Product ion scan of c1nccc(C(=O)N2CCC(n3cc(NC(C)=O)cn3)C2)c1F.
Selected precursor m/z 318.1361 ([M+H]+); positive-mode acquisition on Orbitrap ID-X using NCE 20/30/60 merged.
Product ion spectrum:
m/z | abundance %
84.055 | 3
96.024 | 17
124.019 | 100
126.066 | 5
193.077 | 86
276.126 | 8
300.125 | 2
318.136 | 75
